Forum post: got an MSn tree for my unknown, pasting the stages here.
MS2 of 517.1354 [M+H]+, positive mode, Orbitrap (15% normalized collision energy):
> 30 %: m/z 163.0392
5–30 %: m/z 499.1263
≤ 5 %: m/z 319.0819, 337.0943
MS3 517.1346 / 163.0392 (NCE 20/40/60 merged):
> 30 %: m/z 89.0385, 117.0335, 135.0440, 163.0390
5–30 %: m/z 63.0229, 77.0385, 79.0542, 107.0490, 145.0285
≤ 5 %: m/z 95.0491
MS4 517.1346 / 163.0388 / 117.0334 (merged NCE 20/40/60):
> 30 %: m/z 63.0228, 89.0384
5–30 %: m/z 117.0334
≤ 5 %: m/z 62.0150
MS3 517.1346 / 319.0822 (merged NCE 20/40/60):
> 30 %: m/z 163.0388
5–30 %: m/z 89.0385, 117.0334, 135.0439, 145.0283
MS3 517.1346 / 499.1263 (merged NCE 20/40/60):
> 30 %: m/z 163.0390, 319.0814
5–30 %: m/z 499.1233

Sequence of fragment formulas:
C25H25O12+, minus C16H18O9 gives C9H7O3+, minus CH2O2 gives C8H5O+
C25H25O12+, minus C9H10O5 gives C16H15O7+
C25H25O12+, minus H2O gives C25H23O11+
1. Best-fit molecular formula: C25H24O12
2. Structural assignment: O=C(C=Cc1ccc(O)c(O)c1)OC1CC(O)(C(=O)O)CC(O)C1OC(=O)C=Cc1ccc(O)c(O)c1
